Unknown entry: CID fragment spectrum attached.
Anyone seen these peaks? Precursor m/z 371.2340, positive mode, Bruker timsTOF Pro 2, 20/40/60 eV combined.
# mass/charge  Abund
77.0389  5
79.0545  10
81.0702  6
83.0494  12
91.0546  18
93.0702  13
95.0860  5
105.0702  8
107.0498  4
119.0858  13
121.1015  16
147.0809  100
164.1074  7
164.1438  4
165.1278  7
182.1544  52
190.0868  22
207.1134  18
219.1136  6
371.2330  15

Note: [M+H]+ assumed; M = 371.2340 - 1.0073 = 370.2267 Da.
Only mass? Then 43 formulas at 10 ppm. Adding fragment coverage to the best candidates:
C15H30N8OS +1.1 ppm, 93%
C22H30N2O3 +2.9 ppm, 100%
C17H31ClN6O +5.2 ppm, 100%
C16H31N6O2P +5.7 ppm, 100%
C15H27FN8O2 +7.1 ppm, 100%
Fragment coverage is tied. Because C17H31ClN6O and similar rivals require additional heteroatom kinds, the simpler C22H30N2O3 is chosen (+2.9 ppm; RDBE 9).
Assign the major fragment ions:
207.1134 C11H15N2O2+, loss of C11H16O
190.0868 C11H12NO2+, loss of C11H19NO
182.1544 C11H20NO+, loss of C11H11NO2
147.0809 C10H11O+, loss of C12H20N2O2
121.1015 C9H13+, loss of C13H18N2O3
119.0858 C9H11+, loss of C13H20N2O3
91.0546 C7H7+, loss of C15H24N2O3; benzyl/tropylium
Best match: O=C(NCCc1ccc2c(c1)CCO2)N1CC2(CCC2)C1C1CCOCC1 [C22H30N2O3]
